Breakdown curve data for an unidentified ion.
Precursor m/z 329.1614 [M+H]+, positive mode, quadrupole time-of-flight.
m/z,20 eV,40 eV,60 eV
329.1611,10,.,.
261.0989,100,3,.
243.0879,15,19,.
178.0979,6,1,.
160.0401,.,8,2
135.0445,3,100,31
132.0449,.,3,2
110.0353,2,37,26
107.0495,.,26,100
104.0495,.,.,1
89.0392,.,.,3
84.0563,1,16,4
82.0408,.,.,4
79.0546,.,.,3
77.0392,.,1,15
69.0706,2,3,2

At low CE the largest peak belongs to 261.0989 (C12H13N4O3+); by high CE, 107.0495 (C7H7O+) is largest.
- Molecular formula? C17H20N4O3
- Inferred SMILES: CC(C1CC1)n1cc(NC(=O)NCc2ccc(C(=O)O)cc2)cn1
